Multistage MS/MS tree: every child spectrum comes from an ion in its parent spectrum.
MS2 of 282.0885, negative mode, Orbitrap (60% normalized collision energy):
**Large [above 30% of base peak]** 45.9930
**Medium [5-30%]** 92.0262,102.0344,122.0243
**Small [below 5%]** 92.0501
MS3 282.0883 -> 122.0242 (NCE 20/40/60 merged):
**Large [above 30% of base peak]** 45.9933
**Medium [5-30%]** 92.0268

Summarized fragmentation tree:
C15H12N3O3- -(C9H8N2O)-> C6H4NO2-
ADDUCT	[M-H]-
FORMULA	C15H13N3O3
SMILES	CN1C(=O)c2ccccc2NC1c1ccc([N+](=O)[O-])cc1
